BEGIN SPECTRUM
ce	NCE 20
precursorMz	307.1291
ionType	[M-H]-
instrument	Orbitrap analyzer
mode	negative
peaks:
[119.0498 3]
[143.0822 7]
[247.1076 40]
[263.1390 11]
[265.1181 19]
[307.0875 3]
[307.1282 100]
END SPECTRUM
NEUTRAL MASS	308.1372
FORMULA	C15H20N2O5
FRAGMENTS	265.1181 C13H17N2O4-; 263.1390 C14H19N2O3-; 247.1076 C13H15N2O3-; 143.0822 C6H11N2O2-; 119.0498 C8H7O-
CLASS	Phenols / 1-hydroxy-2-unsubstituted benzenoids
SMILES	CC(=O)NC(CCC(=O)O)C(=O)NCCc1ccc(O)cc1
